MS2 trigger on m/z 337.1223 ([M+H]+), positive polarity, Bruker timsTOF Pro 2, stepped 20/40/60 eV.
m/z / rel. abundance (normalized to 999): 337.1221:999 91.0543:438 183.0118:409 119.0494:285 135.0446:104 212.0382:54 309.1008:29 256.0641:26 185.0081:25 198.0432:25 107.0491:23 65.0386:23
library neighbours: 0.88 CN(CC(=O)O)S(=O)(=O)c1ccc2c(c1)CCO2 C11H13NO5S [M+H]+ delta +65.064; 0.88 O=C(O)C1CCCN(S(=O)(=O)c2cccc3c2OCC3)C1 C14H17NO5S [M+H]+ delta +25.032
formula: C16H20N2O4S
fragments: 183.0118 C8H7O3S+, 119.0494 C8H7O+, 91.0543 C7H7+
rdbe: 8
groups: amide; sulfonamide; benzene ring
smiles: O=C(NC1CN(S(=O)(=O)c2cccc3c2OCC3)C1)C1CCC1
name: N-[1-(2,3-dihydro-1-benzofuran-7-sulfonyl)azetidin-3-yl]cyclobutanecarboxamide
